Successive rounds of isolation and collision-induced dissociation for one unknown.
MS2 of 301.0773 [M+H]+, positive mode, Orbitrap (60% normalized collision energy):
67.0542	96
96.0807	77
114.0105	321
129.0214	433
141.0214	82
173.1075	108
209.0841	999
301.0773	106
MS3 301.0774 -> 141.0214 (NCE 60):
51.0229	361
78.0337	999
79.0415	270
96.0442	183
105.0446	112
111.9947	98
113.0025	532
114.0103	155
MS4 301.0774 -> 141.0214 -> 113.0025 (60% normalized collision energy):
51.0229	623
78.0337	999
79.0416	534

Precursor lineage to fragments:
C13H18ClN2O2S+ -(C7H12O2S)-> C6H6ClN2+ -(CH2N)-> C5H4ClN+
Q: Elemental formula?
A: C13H17ClN2O2S
Q: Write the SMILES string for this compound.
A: O=S1(=O)CCC2(CCCN(c3ccncc3Cl)C2)C1
